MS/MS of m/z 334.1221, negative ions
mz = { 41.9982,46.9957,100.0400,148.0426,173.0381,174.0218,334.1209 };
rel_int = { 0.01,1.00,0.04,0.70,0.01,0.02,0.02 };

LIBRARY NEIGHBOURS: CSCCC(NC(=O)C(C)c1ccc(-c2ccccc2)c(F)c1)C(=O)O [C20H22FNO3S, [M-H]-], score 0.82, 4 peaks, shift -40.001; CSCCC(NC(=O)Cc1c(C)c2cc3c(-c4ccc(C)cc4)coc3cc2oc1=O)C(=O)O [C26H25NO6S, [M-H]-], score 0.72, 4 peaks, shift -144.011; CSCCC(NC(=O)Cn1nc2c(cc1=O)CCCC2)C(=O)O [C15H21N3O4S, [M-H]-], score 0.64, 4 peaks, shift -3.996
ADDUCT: [M-H]-
FORMULA: C16H21N3O3S
CLASS: Carboxylic acids and derivatives
SMILES: CSCCC(NC(=O)NCCc1c[nH]c2ccccc12)C(=O)O
INSTRUMENT: Orbitrap ID-X, MSn scans merged into one pseudo-MS2
COLLISION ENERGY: merged NCE 15/20/40/60
